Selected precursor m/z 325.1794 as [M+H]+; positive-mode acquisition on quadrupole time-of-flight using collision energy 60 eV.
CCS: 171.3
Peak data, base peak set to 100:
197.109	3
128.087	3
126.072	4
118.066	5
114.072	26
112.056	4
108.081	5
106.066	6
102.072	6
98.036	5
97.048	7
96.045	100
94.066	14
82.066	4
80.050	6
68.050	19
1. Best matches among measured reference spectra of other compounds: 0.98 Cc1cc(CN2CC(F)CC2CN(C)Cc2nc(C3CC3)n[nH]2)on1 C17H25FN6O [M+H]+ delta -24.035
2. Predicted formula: C14H21FN6O2
3. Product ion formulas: 114.072 C6H9FN+, 102.072 C5H9FN+, 68.050 C4H6N+
4. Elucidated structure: c1c(C)noc1CN1CC(F)CC1CN(C)Cc1nc(=O)[nH][nH]1
